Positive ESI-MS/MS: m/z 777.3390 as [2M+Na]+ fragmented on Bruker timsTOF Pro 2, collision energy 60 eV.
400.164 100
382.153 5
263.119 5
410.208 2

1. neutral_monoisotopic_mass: 377.1739
2. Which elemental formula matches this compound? C22H23N3O3
3. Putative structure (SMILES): COc1ccc(NC(=O)C2CCCN2C(=O)c2cn(C)c3ccccc23)cc1
